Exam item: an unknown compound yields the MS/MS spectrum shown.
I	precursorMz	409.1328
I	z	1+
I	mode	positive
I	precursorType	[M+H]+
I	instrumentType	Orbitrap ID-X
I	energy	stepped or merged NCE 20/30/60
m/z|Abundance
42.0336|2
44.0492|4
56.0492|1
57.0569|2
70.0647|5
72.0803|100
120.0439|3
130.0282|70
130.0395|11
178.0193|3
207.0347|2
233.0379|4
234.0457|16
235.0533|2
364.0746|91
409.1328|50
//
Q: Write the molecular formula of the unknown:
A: C21H20N4O3S
Q: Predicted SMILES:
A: CN(C)CCN(C(=O)c1ccc(C#N)cc1)c1nc2cc3c(cc2s1)OCCO3
